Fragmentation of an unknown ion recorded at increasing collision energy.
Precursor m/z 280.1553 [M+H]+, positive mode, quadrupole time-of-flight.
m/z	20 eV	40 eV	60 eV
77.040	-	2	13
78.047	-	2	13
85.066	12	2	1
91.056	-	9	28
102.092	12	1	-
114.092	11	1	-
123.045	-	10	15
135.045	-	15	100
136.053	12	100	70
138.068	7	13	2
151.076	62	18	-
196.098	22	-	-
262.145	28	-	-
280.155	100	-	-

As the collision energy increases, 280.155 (C15H22NO4+) gives way to 135.045 (C8H7O2+) as the dominant ion.
- Annotated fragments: 262.145 C15H20NO3+; 196.098 C10H14NO3+; 151.076 C9H11O2+; 138.068 C8H10O2+; 136.053 C8H8O2+; 135.045 C8H7O2+; 123.045 C7H7O2+; 114.092 C6H12NO+
- Based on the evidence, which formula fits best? C15H21NO4
- Molecular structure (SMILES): COc1cc(C)ccc1OCC(=O)NCC1CCCO1
